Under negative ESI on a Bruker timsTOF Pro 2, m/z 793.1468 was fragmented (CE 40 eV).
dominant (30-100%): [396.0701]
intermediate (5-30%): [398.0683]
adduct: [2M-H]-
formula: C16H19N3O5S2
precursor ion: C32H37N6O10S4-
rdbe: 9
